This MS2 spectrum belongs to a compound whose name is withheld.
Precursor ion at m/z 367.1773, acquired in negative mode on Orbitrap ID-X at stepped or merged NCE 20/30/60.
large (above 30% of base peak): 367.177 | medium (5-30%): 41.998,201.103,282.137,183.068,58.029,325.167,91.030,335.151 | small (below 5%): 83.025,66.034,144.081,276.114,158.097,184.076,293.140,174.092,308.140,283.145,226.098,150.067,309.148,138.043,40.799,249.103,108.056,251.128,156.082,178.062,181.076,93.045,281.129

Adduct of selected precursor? [M-H]-
What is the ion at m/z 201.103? C12H13N2O-
Are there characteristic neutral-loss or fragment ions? 41.998 = cyanate
State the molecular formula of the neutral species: C20H24N4O3
RDBE: 11
Structure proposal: CCc1cccc2c(CC(=O)N3CC(OC)CC3c3nnc(C)o3)c[nH]c12
